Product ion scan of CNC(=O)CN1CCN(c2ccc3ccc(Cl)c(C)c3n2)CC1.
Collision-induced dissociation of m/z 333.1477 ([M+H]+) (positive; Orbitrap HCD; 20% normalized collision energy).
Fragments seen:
strong (>30%): 219.068 [C12H12ClN2+] 333.147 [C17H22ClN4O+]
medium (5-30%): 141.102 [C7H13N2O+] 274.110 [C15H17ClN3+]
weak (<5%): 115.086 [C5H11N2O+] 248.095 [C13H15ClN3+]
